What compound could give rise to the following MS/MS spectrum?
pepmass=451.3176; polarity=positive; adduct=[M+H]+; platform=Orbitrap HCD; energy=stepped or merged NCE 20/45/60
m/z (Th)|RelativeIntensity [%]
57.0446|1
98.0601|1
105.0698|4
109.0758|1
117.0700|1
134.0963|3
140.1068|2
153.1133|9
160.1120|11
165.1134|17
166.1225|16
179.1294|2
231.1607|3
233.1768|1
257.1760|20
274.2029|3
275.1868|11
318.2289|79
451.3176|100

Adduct [M+H]+ -> M = 451.3176 - 1.0073 = 450.3103 Da
Candidates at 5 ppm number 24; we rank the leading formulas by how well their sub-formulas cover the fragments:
C26H38N6O -0.9 ppm, 100%
C23H39FN6O2 -3.4 ppm, 100%
C24H43N4O2P -4.5 ppm, 56%
C18H40ClFN10 -1.5 ppm, 55%
C26H46N2S2 +0.2 ppm, 54%
Coverage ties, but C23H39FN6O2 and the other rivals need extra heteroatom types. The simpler C26H38N6O is right (-0.9 ppm; RDBE 11).
Explained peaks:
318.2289 C17H28N5O+, loss of C9H11N
275.1868 C15H23N4O+, loss of C11H16N2
257.1760 C15H21N4+, loss of C11H18N2O
166.1225 C10H16NO+, loss of C16H23N5
165.1134 C8H13N4+, loss of C18H26N2O
160.1120 C11H14N+, loss of C15H25N5O
153.1133 C7H13N4+, loss of C19H26N2O
Structural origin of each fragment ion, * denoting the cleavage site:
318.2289 *CCNC(=O)CCC1CCN(c2cc(NCCC)ncn2)CC1
275.1868 *C(=O)CCC1CCN(c2cc(NCCC)ncn2)CC1
160.1120 *CCN1CCc2ccccc2C1
153.1133 *N(*)c1cc(NCCC)ncn1
What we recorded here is 3-{1-[6-(PROPYLAMINO)PYRIMIDIN-4-YL]PIPERIDIN-4-YL}-N-[2-(1,2,3,4-TETRAHYDROISOQUINOLIN-2-YL)ETHYL]PROPANAMIDE, with formula C26H38N6O and SMILES C(CC(=O)NCCN1CCc2ccccc2C1)C1CCN(c2cc(NCCC)ncn2)CC1.
